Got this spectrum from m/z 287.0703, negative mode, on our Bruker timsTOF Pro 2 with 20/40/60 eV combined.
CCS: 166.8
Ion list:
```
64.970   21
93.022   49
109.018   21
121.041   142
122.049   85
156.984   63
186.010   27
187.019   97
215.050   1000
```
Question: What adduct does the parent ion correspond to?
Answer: [M-H]-
Question: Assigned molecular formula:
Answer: C11H16N2O5S
Question: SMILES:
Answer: CCOc1ccc(S(=O)(=O)N(C)CCC(=O)O)cn1
